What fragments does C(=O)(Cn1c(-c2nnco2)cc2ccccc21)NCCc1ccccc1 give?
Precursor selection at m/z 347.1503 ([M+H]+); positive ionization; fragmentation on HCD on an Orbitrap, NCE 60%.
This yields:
mz,intensity,formula
105.0695,4,C8H9+
115.0539,2,C9H7+
116.0492,10,C8H6N+
128.0492,4,C9H6N+
143.0601,6,C9H7N2+
144.0441,28,
146.0598,5,C9H8NO+
161.0469,4,
161.0708,13,
171.0552,9,C10H7N2O+
198.0660,100,C11H8N3O+
